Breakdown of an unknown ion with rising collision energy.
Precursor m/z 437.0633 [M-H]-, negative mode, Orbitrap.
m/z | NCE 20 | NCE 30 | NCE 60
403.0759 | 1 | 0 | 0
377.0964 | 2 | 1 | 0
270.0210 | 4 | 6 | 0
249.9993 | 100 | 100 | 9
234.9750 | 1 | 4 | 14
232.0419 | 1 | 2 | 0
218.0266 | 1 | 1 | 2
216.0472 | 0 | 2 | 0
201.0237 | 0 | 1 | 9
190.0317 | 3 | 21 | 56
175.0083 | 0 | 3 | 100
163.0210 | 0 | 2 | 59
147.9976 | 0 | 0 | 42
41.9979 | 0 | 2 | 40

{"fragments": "249.9993 C11H8NO2S2-; 234.9750 C10H5NO2S2-; 190.0317 C10H8NOS-; 163.0210 C9H7OS-; 41.9979 CNO-", "formula": "C22H18N2O4S2", "smiles": "COc1ccc(C2c3sc(=O)[nH]c3SC3C(=O)N(c4ccc(C)cc4)C(=O)C32)cc1"}
